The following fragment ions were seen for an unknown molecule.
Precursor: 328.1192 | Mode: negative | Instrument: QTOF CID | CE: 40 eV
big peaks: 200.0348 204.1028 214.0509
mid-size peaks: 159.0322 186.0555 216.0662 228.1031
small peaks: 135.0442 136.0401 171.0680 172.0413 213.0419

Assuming [M-H]-, what neutral mass results? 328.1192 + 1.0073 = 329.1265 Da.
There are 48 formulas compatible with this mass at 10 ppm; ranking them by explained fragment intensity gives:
C18H19NO5 +0.5 ppm, 100%
C16H21F2NO2S +1.1 ppm, 100%
C16H16FN5O2 -7.1 ppm, 100%
C9H18F3N7OS +5.8 ppm, 97%
Rather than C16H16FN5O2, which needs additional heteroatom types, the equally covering C18H19NO5 is selected (+0.5 ppm, RDBE 10).
MS2 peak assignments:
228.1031 C14H14NO2-, loss of C4H4O3
216.0662 C12H10NO3-, loss of C6H8O2
214.0509 C12H8NO3-, loss of C6H10O2
213.0419 C12H7NO3-, loss of C6H11O2
204.1028 C12H14NO2-, loss of C6H4O3
186.0555 C11H8NO2-, loss of C7H10O3
159.0322 C9H5NO2-, loss of C9H13O3
136.0401 C7H6NO2-, loss of C11H12O3
135.0442 C8H7O2-, loss of C10H11NO3
Cleaved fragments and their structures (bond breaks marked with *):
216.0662 *Oc1cccc(C(=O)NCc2ccc(*)o2)c1
214.0509 *Oc1cccc(C(=O)NCc2ccc(*)o2)c1
213.0419 *Oc1cccc(C(=O)NCc2ccc(*)o2)c1
204.1028 *NC(=O)c1cccc(OC2CCCC2)c1
Best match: O=C(NCc1ccc(C(=O)O)o1)c1cccc(OC2CCCC2)c1 [C18H19NO5]
